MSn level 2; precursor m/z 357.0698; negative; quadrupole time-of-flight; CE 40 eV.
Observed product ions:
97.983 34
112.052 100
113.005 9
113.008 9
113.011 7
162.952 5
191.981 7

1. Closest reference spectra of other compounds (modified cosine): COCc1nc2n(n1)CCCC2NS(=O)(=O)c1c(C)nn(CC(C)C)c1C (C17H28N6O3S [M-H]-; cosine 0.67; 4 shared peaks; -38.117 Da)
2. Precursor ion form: [M-H]-
3. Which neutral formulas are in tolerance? C13H18N4O4S2 (+0.4 ppm), C13H10N8O5 (-0.9 ppm), C15H16ClF5O2 (+3.3 ppm); 136 CHNOPSFCl formulas within 10 ppm
4. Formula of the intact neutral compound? C13H18N4O4S2
5. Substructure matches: methoxy; sulfonamide; thiophene
6. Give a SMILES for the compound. n12nc(COC)nc1C(NS(=O)(=O)c1sccc1OC)CCC2
